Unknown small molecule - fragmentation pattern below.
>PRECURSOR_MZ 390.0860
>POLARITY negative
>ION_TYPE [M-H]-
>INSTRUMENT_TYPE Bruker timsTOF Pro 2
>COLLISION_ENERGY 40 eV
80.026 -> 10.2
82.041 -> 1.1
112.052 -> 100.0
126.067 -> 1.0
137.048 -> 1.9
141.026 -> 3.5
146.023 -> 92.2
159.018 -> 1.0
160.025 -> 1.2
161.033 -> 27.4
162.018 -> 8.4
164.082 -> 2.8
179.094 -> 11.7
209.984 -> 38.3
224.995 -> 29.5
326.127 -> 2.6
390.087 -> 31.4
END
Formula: C14H16F3N5O3S
Smiles: c1cc(C(F)(F)F)ncc1S(=O)(=O)NC1CCCn2nc(COC)nc21
